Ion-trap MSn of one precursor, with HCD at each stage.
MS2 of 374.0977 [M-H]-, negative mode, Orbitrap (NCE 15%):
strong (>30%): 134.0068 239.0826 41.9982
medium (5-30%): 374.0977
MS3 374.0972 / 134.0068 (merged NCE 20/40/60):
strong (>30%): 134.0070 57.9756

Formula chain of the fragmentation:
C21H16N3O2S-, minus C14H12N2O2 gives C7H4NS-
Formula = C21H17N3O2S
Smiles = O=C(NCCNC(=O)c1cccc2ccccc12)c1nc2ccccc2s1
